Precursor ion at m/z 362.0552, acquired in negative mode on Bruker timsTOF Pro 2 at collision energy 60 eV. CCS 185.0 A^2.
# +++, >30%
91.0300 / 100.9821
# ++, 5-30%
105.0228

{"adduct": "[M-H]-", "neutral_mass": "363.0620", "precursor_ion": "C14H15ClF2N3O2S-", "fragments": "91.0300 C5H3N2-", "formula": "C14H16ClF2N3O2S", "rdbe": "7", "groups": "sulfonamide, benzene ring, pyrazole, aryl chloride", "smiles": "Cn1cc(C(F)F)c(CNS(=O)(=O)CCc2cccc(Cl)c2)n1", "name": "2-(3-chlorophenyl)-N-{[4-(difluoromethyl)-1-methyl-1H-pyrazol-3-yl]methyl}ethane-1-sulfonamide"}
